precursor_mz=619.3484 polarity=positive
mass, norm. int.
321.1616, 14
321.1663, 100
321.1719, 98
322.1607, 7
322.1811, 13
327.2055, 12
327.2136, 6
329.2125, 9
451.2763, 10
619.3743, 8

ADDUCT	[2M+Na]+
NEUTRAL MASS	298.1794
FORMULA	C17H22N4O
INSTRUMENT	Bruker timsTOF Pro 2
COLLISION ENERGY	20/40/60 eV combined
CCS	250.4
